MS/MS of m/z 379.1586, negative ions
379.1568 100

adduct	[M-H]-
candidate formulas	C16H24F4N4S (+0.3 ppm), C20H28O5S (+0.3 ppm), C9H24F3N8O3P (-0.6 ppm), C18H30F2O2S2 (+0.9 ppm); 46 CHNOPSFCl formulas within 5 ppm
formula	C20H28O5S
instrument	Orbitrap ID-X
collision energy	20% (normalized)
